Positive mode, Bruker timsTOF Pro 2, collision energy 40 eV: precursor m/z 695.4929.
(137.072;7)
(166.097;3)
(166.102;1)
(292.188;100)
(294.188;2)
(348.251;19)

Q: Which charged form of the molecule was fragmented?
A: [2M+H]+
Q: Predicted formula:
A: C17H29N7O
Q: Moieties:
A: amide, pyrazole
Q: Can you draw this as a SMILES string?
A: CCCCn1nnnc1CNC(=O)c1cc(C(C)C)n(C(C)(C)C)n1
